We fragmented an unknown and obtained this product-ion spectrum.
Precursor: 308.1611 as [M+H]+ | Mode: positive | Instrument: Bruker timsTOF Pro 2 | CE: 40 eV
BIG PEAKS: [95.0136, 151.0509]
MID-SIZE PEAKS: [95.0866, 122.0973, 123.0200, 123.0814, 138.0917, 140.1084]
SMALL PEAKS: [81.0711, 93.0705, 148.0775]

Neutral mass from [M+H]+: 308.1611 - 1.0073 = 307.1538 Da.
22 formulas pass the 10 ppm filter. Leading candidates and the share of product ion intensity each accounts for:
C15H21N3O4 +2.0 ppm, 100%
C13H26FN3S2 -4.5 ppm, 59%
C13H18FN7O -6.1 ppm, 71%
C14H24F2NO2P +8.3 ppm, 97%
m/z 123.0200: C5H3N2O2+ (C15H21N3O4); unassigned (C14H24F2NO2P).
Record: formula C15H21N3O4; mass accuracy +2.0 ppm; RDBE 7; chosen by fragment support.
Fragment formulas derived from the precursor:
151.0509 C7H7N2O2+, loss of C8H15NO2
140.1084 C8H14NO+, loss of C7H8N2O3
138.0917 C8H12NO+, loss of C7H10N2O3
123.0814 C8H11O+, loss of C7H11N3O3
123.0200 C5H3N2O2+, loss of C10H19NO2
95.0866 C7H11+, loss of C8H11N3O4
95.0136 C5H3O2+, loss of C10H19N3O2
Observed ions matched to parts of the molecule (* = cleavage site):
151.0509 *C(=O)c1ccc(=O)n(CC)n1
123.0200 *C(=O)c1ccc(=O)n(*)n1
Spectrum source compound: CCn1nc(C(=O)N2CCCCC2CCC(=O)O)ccc1=O, C15H21N3O4.
